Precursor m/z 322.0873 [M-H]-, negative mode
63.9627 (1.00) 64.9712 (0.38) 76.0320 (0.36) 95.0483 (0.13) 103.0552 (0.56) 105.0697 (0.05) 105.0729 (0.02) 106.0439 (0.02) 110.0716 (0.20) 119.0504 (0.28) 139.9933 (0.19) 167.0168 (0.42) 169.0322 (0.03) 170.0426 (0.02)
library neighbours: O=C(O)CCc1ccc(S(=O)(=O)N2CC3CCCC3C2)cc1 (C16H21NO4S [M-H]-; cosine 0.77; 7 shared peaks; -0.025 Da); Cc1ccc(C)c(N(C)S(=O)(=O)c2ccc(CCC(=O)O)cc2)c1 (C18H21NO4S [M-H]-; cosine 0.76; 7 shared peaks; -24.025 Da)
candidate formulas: C14H17N3O4S (+1.9 ppm), C12H22NO5PS (-3.3 ppm), C16H18ClNO4 (+6.6 ppm); 63 CHNOPSFCl formulas within 10 ppm
formula: C14H17N3O4S
groups: carboxylic acid, sulfonamide, benzene ring, pyrazole
smiles: n1cc(N(C)S(=O)(=O)c2ccc(CC)c(C(=O)O)c2)cn1C
name: 2-ethyl-5-[methyl(1-methyl-1H-pyrazol-4-yl)sulfamoyl]benzoic acid
instrument: Bruker timsTOF Pro 2
collision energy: 60 eV
ccs: 169.4
